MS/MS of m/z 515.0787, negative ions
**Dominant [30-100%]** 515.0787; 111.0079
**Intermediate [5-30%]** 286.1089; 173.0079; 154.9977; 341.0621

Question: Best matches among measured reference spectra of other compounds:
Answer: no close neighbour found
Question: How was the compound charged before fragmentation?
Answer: [M-H]-
Question: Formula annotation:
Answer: C20H23BCl2N2O9
Question: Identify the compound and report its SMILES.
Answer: CC(C)CC(NC(=O)CNC(=O)c1cc(Cl)ccc1Cl)B1OC(=O)C(CC(=O)O)(CC(=O)O)O1
Question: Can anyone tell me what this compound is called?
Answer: Ixazomib
Question: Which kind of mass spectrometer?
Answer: Orbitrap ID-X
Question: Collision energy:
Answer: NCE 20
